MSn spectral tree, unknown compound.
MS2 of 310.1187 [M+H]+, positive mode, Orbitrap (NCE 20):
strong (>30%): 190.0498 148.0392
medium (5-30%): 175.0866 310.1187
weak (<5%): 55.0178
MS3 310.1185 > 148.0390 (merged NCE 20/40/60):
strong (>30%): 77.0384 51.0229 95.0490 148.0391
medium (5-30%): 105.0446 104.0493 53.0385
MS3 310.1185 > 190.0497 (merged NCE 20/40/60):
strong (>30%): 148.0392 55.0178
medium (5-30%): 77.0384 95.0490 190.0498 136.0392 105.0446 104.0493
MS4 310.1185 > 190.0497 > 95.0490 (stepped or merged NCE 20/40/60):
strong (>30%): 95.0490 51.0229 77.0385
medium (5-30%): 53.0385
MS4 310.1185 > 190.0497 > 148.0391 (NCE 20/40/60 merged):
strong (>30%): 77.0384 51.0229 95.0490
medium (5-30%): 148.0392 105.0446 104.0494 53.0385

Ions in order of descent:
C17H16N3O3+ -(C9H10N2O)-> C8H6NO2+
C17H16N3O3+ -(C7H8N2)-> C10H8NO3+ -(C2H2O)-> C8H6NO2+
{"formula": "C17H15N3O3", "smiles": "O=C(CCn1c(=O)oc2ccccc21)NN=Cc1ccccc1"}
